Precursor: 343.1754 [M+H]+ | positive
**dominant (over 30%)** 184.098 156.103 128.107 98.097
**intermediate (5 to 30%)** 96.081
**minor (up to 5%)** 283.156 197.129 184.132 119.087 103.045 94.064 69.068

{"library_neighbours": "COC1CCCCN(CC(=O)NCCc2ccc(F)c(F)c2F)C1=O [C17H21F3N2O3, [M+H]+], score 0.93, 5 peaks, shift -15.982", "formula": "C18H22N4O3", "fragments": "283.156 C16H19N4O+; 184.098 C9H14NO3+; 156.103 C8H14NO2+; 128.107 C7H14NO+; 98.097 C6H12N+; 96.081 C6H10N+; 69.068 C5H9+", "smiles": "COC1CCCCN(CC(=O)Nc2c[nH]nc2-c2ccccc2)C1=O", "instrument": "Bruker timsTOF Pro 2", "collision_energy": "20/40/60 eV combined", "ccs": "183.6"}
